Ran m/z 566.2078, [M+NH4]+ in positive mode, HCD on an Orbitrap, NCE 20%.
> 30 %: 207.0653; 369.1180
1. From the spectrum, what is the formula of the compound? C23H32O15
2. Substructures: ester, phenol, alcohol, methoxy, glycoside, benzene ring
3. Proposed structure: COc1cc(C=CC(=O)OC2C(O)C(CO)OC2(CO)OC2OC(CO)C(O)C(O)C2O)cc(OC)c1O
4. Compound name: Sibiricose A6
5. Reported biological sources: Polygala tenuifolia, Polygala sibirica, among others
